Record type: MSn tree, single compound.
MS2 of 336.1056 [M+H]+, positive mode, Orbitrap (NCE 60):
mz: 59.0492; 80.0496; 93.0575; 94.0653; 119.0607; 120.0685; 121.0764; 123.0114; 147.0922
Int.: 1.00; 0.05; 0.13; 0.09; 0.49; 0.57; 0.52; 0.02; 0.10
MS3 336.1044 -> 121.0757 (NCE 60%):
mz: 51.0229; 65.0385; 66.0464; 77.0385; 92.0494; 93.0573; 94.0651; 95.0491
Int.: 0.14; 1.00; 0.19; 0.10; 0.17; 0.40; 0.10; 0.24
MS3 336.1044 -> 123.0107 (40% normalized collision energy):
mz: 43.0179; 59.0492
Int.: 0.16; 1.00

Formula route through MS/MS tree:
C12H22N3O4S2+ -(C9H15N3OS)-> C3H7O3S+
FORMULA	C12H21N3O4S2
SMILES	c1cc(NS(=O)(=O)CCOC)ccc1S(=O)(=NC)N(C)C
